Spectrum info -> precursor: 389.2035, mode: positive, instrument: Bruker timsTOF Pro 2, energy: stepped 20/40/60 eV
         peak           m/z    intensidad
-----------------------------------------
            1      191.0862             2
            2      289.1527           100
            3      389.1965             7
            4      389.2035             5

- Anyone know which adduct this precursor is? [M+Na]+
- Deduce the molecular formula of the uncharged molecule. C19H30N2O5
- Write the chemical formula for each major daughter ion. 289.1527 C14H22N2NaO3+
- Please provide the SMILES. COC(=O)c1oc(C(C)N2CCN(C(=O)OC(C)(C)C)C(C)C2)cc1C
